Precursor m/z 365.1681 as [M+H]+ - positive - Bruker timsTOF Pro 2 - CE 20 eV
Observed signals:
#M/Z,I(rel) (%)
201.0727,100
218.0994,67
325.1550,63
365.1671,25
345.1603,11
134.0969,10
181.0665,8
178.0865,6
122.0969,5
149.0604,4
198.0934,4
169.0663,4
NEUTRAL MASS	364.1598
PRECURSOR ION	C19H23F2N2O3+
FRAGMENTS	345.1603 C19H22FN2O3+, 325.1550 C19H21N2O3+, 218.0994 C10H14F2NO2+, 201.0727 C10H11F2O2+, 134.0969 C9H12N+
NEUTRAL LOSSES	FH (hydrogen fluoride) to 345.1603
FORMULA	C19H22F2N2O3
RDBE	9
GROUPS	methoxy; urea; benzene ring
SMILES	COc1cc(CCNC(=O)Nc2ccc(C)cc2C)ccc1OC(F)F
